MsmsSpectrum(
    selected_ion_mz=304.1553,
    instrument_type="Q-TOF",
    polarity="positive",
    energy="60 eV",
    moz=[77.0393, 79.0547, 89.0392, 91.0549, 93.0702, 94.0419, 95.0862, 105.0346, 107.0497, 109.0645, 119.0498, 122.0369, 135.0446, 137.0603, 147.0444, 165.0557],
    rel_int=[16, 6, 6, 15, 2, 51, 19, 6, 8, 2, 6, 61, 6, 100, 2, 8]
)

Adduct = [M+H]+
Formula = C17H21NO4
Smiles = COc1cc(CNC(=O)C2CC3CCC2C3)ccc1C(=O)O
